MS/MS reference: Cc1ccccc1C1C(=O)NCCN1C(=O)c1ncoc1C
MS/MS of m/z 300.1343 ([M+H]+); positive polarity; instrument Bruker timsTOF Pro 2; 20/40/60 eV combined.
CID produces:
[70.040,6]
[85.051,4] C4H7NO+
[91.055,86] C7H7+
[97.051,12]
[105.071,6] C8H9+
[109.040,32] C5H5N2O+
[110.024,43] C5H4NO2+
[119.086,68]
[120.083,3] C8H10N+
[143.057,14]
[150.066,6] C7H8N3O+
[153.067,100] C7H9N2O2+
[167.058,11]
[168.079,8]
[185.068,26]
[300.133,18]
CCS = 247.9
